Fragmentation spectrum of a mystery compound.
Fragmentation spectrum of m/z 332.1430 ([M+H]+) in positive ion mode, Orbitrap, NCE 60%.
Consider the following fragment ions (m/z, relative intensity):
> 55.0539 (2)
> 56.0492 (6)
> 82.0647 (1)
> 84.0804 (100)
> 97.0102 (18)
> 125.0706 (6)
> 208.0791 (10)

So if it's [M+H]+, the molecule itself is 332.1430 - 1.0073 = 331.1357 Da.
Tolerance 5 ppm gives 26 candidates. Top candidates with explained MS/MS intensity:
C8H23FN7O2PS +0.5 ppm, 100%
C17H21N3O2S +0.8 ppm, 100%
C14H22FN3O3S -2.6 ppm, 100%
Fragment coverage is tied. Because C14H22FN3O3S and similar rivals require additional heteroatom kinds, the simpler C17H21N3O2S is chosen (+0.8 ppm; RDBE 9).
Can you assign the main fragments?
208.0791 C11H14NOS+, loss of C6H8N2O
125.0706 C6H9N2O+, loss of C11H13NOS
97.0102 C5H5S+, loss of C12H17N3O2
84.0804 C5H10N+, loss of C12H12N2O2S; tetrahydropyridinium (piperidine type)
56.0492 C3H6N+, loss of C14H16N2O2S
Taken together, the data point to Cc1cc(C)nc(OC2CCCN(C(=O)Cc3ccsc3)C2)n1 (C17H21N3O2S).
